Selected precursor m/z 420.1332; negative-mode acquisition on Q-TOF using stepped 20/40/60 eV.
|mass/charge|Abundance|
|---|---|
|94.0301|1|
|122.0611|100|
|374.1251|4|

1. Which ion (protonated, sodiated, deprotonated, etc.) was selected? [M+HCOO]-
2. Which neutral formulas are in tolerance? C19H22ClN3O3 (+0.1 ppm), C12H25NO12 (-7.1 ppm), C14H28ClFNO5P (-7.4 ppm); 94 CHNOPSFCl formulas within 10 ppm
3. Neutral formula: C19H22ClN3O3
4. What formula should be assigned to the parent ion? C20H23ClN3O5-
5. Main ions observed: 374.1251 C19H21ClN3O3-, 122.0611 C7H8NO-
6. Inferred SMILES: O=C(c1ccc(NCc2noc3c2CCCC3)cc1Cl)N1CCOCC1
